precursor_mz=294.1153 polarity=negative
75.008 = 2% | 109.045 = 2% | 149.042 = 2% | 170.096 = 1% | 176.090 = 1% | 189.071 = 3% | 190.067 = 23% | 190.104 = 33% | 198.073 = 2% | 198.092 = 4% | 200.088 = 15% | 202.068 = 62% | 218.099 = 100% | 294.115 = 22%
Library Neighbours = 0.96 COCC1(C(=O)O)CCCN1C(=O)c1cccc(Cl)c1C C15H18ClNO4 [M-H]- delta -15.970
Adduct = [M-H]-
Candidate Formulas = C12H19F2NO5 (-1.9 ppm), C15H18FNO4 (+2.0 ppm), C13H23F2NS2 (-4.8 ppm), C9H19FN5O3P (+5.5 ppm); 26 CHNOPSFCl formulas within 10 ppm
Formula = C15H18FNO4
Smiles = COCC1(C(=O)O)CCCN1C(=O)c1cccc(F)c1C
Instrument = Bruker timsTOF Pro 2
Collision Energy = 20 eV
Ccs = 163.7
